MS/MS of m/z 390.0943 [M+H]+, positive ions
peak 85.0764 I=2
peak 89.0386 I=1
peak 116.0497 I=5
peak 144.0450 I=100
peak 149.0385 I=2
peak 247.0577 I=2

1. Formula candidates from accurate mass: C12H18F3N3O6S (+0.5 ppm), C18H19N3O3S2 (+0.6 ppm), C10H16Cl2F3N9 (+3.2 ppm), C16H16N5O5P (-4.8 ppm), C13H11N9O6 (+9.8 ppm); 157 CHNOPSFCl formulas within 10 ppm
2. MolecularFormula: C18H19N3O3S2
3. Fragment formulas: 144.0450 C9H6NO+; 116.0497 C8H6N+
4. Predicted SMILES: Cc1ccc(S(=O)(=O)N2CCN(C(=O)c3c[nH]c4ccccc34)CC2)s1
5. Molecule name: 3-{4-[(5-methylthiophen-2-yl)sulfonyl]piperazine-1-carbonyl}-1H-indole
6. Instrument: Bruker timsTOF Pro 2
7. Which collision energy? 40 eV
8. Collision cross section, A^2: 190.2
